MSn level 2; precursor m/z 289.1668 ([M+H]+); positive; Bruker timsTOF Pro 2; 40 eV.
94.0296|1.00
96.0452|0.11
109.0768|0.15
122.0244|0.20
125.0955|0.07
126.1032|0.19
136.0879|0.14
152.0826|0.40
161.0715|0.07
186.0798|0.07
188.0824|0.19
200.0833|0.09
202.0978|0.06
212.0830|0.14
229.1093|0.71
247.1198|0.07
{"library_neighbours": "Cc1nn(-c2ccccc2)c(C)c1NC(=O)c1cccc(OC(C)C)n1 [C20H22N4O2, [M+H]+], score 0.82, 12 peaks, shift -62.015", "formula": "C15H20N4O2", "smiles": "Cc1nn(C)c(C)c1NC(=O)c1cccc(OC(C)C)n1"}
